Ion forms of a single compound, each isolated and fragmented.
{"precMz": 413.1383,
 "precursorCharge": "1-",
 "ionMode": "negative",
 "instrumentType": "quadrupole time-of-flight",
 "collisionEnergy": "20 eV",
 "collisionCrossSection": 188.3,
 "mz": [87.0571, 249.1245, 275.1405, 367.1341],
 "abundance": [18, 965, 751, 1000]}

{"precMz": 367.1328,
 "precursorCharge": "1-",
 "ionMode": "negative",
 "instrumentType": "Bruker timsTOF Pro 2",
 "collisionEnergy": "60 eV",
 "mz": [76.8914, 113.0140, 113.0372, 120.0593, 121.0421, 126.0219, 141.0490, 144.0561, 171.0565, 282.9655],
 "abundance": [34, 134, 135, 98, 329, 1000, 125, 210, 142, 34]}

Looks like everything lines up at 368.1401 from 413.1383 as [M+HCOO]-, 368.1401 from 367.1328 as [M-H]- neutral.
Formula	C17H24N2O5S
Fragments	from the [M+HCOO]- precursor, 367.1341 C17H23N2O5S-; 275.1405 C15H19N2O3-; 249.1245 C13H17N2O3-
Smiles	COc1ccc(C)cc1CC(=O)NC(C)C(=O)N1CCS(=O)(=O)CC1
